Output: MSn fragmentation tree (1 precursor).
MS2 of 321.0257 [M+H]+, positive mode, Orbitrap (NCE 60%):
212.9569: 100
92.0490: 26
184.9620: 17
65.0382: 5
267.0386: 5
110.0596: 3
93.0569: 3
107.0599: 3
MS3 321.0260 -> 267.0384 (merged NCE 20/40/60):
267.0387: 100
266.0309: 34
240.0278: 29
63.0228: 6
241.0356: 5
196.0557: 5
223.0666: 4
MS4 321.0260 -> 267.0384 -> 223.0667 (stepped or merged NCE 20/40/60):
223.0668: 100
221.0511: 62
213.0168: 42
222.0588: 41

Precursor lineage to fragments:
C15H11ClFN2OS+ -(ClH3O)-> C15H8FN2S+ -(CS)-> C14H8FN2+
formula: C15H10ClFN2OS
smiles: O=C(NCc1cccnc1)c1sc2cc(F)ccc2c1Cl
